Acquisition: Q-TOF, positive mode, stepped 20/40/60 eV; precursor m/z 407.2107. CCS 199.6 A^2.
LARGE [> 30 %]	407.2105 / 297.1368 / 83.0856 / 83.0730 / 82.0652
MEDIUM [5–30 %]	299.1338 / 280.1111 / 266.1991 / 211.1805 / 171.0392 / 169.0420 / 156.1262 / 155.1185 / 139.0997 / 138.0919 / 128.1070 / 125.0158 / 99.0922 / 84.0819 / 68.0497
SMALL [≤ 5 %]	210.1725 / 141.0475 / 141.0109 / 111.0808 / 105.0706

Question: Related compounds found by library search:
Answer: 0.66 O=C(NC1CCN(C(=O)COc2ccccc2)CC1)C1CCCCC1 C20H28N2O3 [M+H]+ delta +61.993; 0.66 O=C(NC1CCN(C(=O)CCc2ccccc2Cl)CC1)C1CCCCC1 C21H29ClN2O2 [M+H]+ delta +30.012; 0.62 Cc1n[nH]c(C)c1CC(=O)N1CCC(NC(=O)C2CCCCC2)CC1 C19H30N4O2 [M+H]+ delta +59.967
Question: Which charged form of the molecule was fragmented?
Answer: [M+H]+
Question: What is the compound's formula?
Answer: C22H31ClN2O3
Question: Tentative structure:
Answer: C1(C(=O)NC2CCN(C(=O)C(C)Oc3ccc(Cl)cc3C)CC2)CCCCC1
